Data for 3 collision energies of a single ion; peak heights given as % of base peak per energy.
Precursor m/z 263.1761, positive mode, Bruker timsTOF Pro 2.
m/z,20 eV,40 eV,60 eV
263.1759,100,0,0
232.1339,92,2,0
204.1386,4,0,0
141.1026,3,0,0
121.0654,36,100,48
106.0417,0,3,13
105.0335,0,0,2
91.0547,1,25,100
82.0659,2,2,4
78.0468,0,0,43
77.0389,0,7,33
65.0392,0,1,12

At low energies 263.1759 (C15H23N2O2+) dominates the spectrum; 91.0547 (C7H7+) does so at high energies.
What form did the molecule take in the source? [M+H]+
Major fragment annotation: 232.1339 C14H18NO2+; 121.0654 C8H9O+; 106.0417 C7H6O+; 91.0547 C7H7+; 78.0468 C6H6+; 77.0389 C6H5+; 65.0392 C5H5+
Molecular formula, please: C15H22N2O2
2D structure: CNC(=O)C1CCN(Cc2cccc(OC)c2)CC1
